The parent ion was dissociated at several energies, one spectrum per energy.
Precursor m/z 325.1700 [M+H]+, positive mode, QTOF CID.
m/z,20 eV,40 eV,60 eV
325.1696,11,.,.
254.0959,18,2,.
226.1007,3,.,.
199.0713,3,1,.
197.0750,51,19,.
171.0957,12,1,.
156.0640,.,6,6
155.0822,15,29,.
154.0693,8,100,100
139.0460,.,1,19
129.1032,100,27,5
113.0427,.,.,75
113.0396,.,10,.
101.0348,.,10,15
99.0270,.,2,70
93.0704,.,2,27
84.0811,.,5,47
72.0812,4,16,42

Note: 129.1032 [C6H13N2O+] is the top peak at low CE, replaced by 154.0693 [C8H12NS+] once the energy is high.
formula: C15H24N4O2S
smiles: s1cc(C(C)(C)C)nc1CNC(=O)NCC(=O)N1CCCC1
